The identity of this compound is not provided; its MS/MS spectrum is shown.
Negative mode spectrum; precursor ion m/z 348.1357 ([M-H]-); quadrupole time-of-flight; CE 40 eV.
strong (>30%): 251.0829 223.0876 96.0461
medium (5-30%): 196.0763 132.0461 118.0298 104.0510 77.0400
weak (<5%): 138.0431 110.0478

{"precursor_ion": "C20H18N3O3-", "formula": "C20H19N3O3", "rdbe": "13", "smiles": "Cc1nc(C)c(C(=O)NCc2cccc(C(=O)Nc3ccccc3)c2)o1"}
